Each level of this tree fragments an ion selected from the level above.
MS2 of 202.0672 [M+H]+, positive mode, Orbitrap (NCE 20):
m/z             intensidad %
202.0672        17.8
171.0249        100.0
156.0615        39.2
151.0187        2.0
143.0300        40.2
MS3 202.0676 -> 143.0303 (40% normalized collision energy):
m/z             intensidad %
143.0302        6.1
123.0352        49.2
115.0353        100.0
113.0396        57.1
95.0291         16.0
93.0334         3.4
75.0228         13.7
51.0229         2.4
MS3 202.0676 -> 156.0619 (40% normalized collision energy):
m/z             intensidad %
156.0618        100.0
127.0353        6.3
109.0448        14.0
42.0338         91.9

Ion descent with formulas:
C9H10F2NO2+ -(C2H5NO)-> C7H5F2O+
C9H10F2NO2+ -(CH2O2)-> C8H8F2N+
- From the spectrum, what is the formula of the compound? C9H9F2NO2
- Deduced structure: CNC(C(=O)O)c1ccc(F)cc1F
